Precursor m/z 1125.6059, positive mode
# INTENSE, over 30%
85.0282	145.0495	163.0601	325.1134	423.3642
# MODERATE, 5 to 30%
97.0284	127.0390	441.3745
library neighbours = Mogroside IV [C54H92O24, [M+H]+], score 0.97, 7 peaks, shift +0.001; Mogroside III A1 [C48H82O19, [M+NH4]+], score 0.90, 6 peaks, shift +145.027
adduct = [M+H]+
formula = C54H92O24
class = Steroids and steroid derivatives / Steroidal glycosides
smiles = CC(CCC(OC1OC(COC2OC(CO)C(O)C(O)C2O)C(O)C(O)C1O)C(C)(C)O)C1CCC2(C)C3CC=C4C(CCC(OC5OC(COC6OC(CO)C(O)C(O)C6O)C(O)C(O)C5O)C4(C)C)C3(C)C(O)CC12C
name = Mogroside IV-A
instrument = Orbitrap ID-X
collision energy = 20% (normalized)
